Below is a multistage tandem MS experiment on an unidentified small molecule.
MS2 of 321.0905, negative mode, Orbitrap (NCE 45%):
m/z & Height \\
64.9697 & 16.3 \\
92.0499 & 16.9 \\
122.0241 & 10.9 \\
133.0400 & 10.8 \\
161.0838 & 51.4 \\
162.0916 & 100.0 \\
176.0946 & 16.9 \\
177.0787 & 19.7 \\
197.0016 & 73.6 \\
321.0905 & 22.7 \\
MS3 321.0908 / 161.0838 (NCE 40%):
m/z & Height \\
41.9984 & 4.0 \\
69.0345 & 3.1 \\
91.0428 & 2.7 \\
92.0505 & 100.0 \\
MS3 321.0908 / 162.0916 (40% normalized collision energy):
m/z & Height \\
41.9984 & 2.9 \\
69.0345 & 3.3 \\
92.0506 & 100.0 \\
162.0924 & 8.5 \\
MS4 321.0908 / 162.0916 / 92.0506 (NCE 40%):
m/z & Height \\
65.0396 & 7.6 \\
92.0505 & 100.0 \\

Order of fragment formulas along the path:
C15H17N2O4S-, minus C5H6NO3S gives C10H11NO-
C15H17N2O4S-, minus C5H5NO3S gives C10H12NO-, minus C4H6O gives C6H6N-
Q: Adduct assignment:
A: [M-H]-
Q: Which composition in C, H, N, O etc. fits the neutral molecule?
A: C15H18N2O4S
Q: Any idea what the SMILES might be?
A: CCCC(=O)Nc1ccc(S(=O)(=O)NCc2ccco2)cc1
